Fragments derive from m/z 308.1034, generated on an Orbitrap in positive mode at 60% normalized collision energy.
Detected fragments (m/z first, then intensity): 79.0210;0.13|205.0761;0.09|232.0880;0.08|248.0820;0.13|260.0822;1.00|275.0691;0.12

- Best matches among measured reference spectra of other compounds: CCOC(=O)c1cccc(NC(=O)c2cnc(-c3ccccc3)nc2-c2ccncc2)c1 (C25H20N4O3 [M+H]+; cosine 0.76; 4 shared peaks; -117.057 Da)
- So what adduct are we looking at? [M+H]+
- Monoisotopic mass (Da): 307.0957
- Determine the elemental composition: C17H13N3O3
- Formula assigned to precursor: C17H14N3O3+
- Compound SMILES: COc1ccc2[nH]c(O)c(-c3[nH]c4ccccc4c3N=O)c2c1
